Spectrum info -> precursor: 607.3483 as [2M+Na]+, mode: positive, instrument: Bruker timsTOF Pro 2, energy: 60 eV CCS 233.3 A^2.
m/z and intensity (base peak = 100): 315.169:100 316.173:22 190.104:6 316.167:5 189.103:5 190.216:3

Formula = C16H24N2O3
Smiles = CN(C)Cc1cccc(C(=O)NCC2CCC(CO)O2)c1
Name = 3-[(dimethylamino)methyl]-N-{[(2R,5S)-5-(hydroxymethyl)oxolan-2-yl]methyl}benzamide
